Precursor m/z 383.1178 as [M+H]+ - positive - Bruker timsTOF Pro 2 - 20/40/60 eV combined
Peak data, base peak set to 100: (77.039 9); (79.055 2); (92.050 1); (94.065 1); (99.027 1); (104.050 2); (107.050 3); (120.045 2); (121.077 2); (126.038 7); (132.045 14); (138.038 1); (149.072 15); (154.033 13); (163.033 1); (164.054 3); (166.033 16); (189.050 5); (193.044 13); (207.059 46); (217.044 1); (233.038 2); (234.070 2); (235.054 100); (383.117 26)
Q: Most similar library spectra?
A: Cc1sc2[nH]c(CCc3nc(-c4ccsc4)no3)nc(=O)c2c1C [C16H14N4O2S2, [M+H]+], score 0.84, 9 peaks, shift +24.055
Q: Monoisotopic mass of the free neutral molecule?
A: 382.1100
Q: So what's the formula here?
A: C19H18N4O3S
Q: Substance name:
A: 5,6-dimethyl-2-{2-[3-(phenoxymethyl)-1,2,4-oxadiazol-5-yl]ethyl}-1H,4H-thieno[2,3-d]pyrimidin-4-one
Q: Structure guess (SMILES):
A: Cc1sc2[nH]c(CCc3nc(COc4ccccc4)no3)nc(=O)c2c1C
